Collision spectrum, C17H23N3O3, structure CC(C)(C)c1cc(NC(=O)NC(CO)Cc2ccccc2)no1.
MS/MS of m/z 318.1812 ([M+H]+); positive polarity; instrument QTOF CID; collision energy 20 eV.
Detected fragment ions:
**dominant [> 30 %]** 141.103	152.108	167.082	318.182
**intermediate [5–30 %]** 117.070	184.109	300.172
